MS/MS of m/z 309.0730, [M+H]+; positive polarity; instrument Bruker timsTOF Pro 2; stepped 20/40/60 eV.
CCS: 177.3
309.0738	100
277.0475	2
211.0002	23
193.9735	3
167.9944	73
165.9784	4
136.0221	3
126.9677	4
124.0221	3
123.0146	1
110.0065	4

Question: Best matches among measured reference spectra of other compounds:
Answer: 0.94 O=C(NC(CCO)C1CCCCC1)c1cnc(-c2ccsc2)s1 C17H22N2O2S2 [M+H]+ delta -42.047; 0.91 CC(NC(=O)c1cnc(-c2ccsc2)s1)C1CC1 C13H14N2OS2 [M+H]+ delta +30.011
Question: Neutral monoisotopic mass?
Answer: 308.0653
Question: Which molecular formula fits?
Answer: C14H16N2O2S2
Question: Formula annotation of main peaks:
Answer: 211.0002 C8H7N2OS2+, 193.9735 C8H4NOS2+, 167.9944 C7H6NS2+, 165.9784 C7H4NS2+
Question: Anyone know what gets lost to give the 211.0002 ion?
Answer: C6H10O
Question: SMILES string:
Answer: COCC(NC(=O)c1cnc(-c2ccsc2)s1)C1CC1
